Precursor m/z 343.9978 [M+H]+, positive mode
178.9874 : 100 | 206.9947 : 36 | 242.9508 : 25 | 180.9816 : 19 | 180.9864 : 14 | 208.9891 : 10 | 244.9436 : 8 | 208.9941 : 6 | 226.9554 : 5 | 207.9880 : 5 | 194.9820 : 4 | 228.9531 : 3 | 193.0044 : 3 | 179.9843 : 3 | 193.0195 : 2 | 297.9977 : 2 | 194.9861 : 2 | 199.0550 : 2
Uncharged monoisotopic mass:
342.9893
Which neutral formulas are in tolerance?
C14H2F5NO4 (+0.4 ppm), C9H3ClF5N5O2 (+2.9 ppm), C11H9ClF3NO4S (+3.6 ppm), C9H9Cl2F2N5OS (+9.4 ppm); 105 CHNOPSFCl formulas within 10 ppm
What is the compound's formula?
C11H9ClF3NO4S
Report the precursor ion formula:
C11H10ClF3NO4S+
Which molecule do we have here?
1-[2-chloro-5-(trifluoromethyl)benzenesulfonyl]azetidine-2-carboxylic acid
Structure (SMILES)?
O=C(O)C1CCN1S(=O)(=O)c1cc(C(F)(F)F)ccc1Cl
Which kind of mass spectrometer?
Bruker timsTOF Pro 2
Collision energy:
40 eV
Collision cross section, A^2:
163.4
